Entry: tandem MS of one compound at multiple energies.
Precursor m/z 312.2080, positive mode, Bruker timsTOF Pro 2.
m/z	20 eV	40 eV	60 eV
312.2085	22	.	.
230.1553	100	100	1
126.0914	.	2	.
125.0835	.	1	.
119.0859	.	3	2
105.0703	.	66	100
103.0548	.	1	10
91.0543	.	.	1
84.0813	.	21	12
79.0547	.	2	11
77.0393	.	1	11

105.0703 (C8H9+) becomes the base peak at high energy, while 230.1553 (C15H20NO+) holds that role at low energy.
Adduct	[M+H]+
Fragments	230.1553 C15H20NO+, 105.0703 C8H9+, 84.0813 C5H10N+, 79.0547 C6H7+, 77.0393 C6H5+
Formula	C19H25N3O
Smiles	c1cnc(C)n1CC1CCCN1C(=O)CCc1ccc(C)cc1
